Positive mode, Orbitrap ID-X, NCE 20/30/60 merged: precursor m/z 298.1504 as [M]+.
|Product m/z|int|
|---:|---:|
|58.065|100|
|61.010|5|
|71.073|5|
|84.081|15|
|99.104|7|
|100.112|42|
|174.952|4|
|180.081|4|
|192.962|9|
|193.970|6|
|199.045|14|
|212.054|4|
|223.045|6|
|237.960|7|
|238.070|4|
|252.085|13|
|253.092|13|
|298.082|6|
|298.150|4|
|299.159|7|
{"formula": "C18H22N2S", "neutral_losses": "C2H7N (dimethylamine or ethylamine) to 253.092", "class": "Benzothiazines / Phenothiazines", "name": "trimeprazine", "smiles": "CC(CN(C)C)CN1c2ccccc2Sc2ccccc21"}
